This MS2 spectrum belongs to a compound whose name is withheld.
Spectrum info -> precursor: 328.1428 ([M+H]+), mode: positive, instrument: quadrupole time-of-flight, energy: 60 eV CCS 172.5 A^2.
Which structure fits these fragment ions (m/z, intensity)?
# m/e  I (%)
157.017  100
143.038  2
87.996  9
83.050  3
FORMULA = C15H22ClN3O3
SMILES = Cc1c(Cl)c(C(=O)N2CC(C)(C)OC3(CCOC3)C2)nn1C
